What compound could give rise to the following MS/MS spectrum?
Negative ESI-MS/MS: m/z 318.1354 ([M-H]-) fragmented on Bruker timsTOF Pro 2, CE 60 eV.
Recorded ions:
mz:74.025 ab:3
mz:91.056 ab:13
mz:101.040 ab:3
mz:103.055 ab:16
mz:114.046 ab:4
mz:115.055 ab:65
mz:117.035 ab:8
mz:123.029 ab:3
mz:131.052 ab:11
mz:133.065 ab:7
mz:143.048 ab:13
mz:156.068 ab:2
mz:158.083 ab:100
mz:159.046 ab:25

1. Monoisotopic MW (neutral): 319.1420
2. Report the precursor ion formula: C17H20NO5-
3. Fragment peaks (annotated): 159.046 C10H7O2-; 158.083 C7H12NO3-; 133.065 C9H9O-; 131.052 C9H7O-; 117.035 C8H5O-; 115.055 C9H7-; 103.055 C8H7-; 91.056 C7H7-
4. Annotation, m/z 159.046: C10H7O2-
5. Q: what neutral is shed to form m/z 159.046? C7H13NO3
6. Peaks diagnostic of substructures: 74.025 = glycinate
7. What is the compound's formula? C17H21NO5
8. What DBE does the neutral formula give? 8
9. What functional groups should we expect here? carboxylic acid, amide, benzene ring
10. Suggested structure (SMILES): O=C(O)CN(C(=O)CC1OCc2ccccc21)C1CCOCC1
